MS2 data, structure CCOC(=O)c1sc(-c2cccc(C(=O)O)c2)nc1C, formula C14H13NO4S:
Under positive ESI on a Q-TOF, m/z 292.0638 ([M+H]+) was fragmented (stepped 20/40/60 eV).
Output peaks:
• 104.051 [80]
• 148.039 [57]
• 174.038 [60] <C10H8NS+>
• 176.054 [92] <C10H10NS+>
• 202.033 [30] <C11H8NOS+>
• 218.028 [51] <C11H8NO2S+>
• 220.044 [162] <C11H10NO2S+>
• 246.022 [39] <C12H8NO3S+>
• 264.033 [999] <C12H10NO4S+>
• 292.064 [630] <C14H14NO4S+>
Ion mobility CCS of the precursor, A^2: 168.1
